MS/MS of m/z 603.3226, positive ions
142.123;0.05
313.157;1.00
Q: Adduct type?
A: [2M+Na]+
Q: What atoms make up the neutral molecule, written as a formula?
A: C13H26N2O3S
Q: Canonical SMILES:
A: O=S(=O)(NC1CCCC1)C1CCCN(CCCO)C1
Q: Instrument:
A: Bruker timsTOF Pro 2
Q: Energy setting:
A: 40 eV
Q: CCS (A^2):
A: 236.7
